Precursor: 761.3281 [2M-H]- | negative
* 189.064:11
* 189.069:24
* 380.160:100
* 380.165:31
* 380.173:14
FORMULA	C21H23N3O4
SMILES	O=C(c1ccc(C(=O)Nc2cccc(NC(C)=O)c2C)cc1)N1CCOCC1
INSTRUMENT	Bruker timsTOF Pro 2
COLLISION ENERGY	60 eV
CCS	282.4
